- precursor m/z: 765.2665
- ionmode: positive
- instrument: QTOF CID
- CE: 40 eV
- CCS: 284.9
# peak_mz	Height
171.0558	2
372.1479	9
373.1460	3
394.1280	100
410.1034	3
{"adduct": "[2M+Na]+", "formula": "C21H17N5O2", "fragments": "394.1280 C21H17N5NaO2+", "rdbe": "16", "smiles": "Cc1cc(Oc2ncccn2)ccc1NC(=O)c1ccn(-c2ccccc2)n1"}
